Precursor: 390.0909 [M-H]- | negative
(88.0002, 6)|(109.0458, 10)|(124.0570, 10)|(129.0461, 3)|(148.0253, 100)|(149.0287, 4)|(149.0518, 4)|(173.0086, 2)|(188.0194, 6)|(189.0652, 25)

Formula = C16H17F4N3O2S
Precursor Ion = C16H16F4N3O2S-
Fragments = 188.0194 C7H7FNO2S-; 149.0518 C8H6FN2-; 129.0461 C8H5N2-; 109.0458 C7H6F-
Name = 3-fluoro-4-methyl-N-{[2-(trifluoromethyl)-5H,6H,7H,8H-imidazo[1,2-a]pyridin-6-yl]methyl}benzene-1-sulfonamide
Smiles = c1c(C(F)(F)F)nc2n1CC(CNS(=O)(=O)c1ccc(C)c(F)c1)CC2
Instrument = Bruker timsTOF Pro 2
Collision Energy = 60 eV
Ccs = 189.3
